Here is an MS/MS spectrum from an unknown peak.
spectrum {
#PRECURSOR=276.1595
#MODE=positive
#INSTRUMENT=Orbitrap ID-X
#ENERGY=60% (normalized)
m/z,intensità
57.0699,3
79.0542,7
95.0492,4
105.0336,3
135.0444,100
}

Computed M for [M+H]+: 276.1595 - 1.0073 = 275.1522
Neutral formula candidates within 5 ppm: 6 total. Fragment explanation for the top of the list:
C16H21NO3 +0.3 ppm, 100%
C9H21N7OS -2.2 ppm, 98%
C11H22ClN5O +3.4 ppm, 98%
C13H22FNO4 -3.9 ppm, 12%
C10H22N5O2P +4.0 ppm, 12%
Fragment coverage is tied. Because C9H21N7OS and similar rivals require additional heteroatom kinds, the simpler C16H21NO3 is chosen (+0.3 ppm; RDBE 7).
Fragment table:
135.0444 C8H7O2+, loss of C8H15NO; methylenedioxybenzyl or methoxybenzoyl
95.0492 C6H7O+, loss of C10H15NO2
79.0542 C6H7+, loss of C10H15NO3
Fragment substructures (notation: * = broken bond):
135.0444 *Cc1ccc2c(c1)OCO2
This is 4,5-Dihydropiperlonguminine (C16H21NO3): CC(C)CNC(=O)C=CCCc1ccc2c(c1)OCO2
Any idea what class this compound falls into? Benzodioxoles
